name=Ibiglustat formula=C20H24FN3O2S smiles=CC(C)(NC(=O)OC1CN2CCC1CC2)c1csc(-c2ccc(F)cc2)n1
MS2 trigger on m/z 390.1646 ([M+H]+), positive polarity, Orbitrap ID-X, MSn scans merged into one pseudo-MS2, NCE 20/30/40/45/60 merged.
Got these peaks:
44.979,6; 55.054,8 C4H7+; 58.995,16; 65.039,40 C5H5+; 70.995,3; 81.070,3 C6H9+; 82.065,23 C5H8N+; 84.003,4; 97.011,6; 99.026,13; 110.096,27 C7H12N+; 122.040,3; 128.107,18 C7H14NO+; 171.113,40 C8H15N2O2+; 220.059,100 C12H11FNS+; 390.165,9 C20H25FN3O2S+
